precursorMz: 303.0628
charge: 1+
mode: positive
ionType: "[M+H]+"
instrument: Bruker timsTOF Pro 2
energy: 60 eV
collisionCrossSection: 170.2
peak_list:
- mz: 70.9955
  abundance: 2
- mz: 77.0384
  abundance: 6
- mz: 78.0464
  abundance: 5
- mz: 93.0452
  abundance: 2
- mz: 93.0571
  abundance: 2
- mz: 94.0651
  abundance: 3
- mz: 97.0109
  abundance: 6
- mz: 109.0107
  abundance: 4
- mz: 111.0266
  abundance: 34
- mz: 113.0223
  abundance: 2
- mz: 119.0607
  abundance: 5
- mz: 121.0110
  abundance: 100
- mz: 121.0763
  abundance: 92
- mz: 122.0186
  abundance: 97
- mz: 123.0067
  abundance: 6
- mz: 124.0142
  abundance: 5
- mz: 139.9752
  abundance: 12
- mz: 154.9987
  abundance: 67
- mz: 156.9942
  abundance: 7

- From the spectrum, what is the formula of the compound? C15H14N2OS2
- Substructure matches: amide; thioether; pyridine; thiophene
- Identify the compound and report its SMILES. O=C(C1SCCc2sccc21)N1CCc2cnccc21
